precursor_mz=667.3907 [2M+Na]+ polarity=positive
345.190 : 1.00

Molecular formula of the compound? C16H26N4O3. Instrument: Bruker timsTOF Pro 2. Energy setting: 20 eV. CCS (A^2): 259.4.
